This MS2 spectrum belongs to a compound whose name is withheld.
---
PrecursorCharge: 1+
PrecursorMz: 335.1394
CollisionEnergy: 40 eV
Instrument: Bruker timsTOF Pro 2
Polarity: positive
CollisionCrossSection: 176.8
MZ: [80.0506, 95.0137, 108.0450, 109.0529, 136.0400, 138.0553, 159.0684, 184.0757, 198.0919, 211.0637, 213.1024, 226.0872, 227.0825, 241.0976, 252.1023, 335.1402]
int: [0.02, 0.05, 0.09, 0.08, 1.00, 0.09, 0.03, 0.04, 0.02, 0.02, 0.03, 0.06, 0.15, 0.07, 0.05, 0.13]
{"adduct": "[M+H]+", "formula": "C20H18N2O3", "smiles": "c1ccc(N(C)C(=O)c2ccc(=O)n(C)c2)c(Oc2ccccc2)c1"}
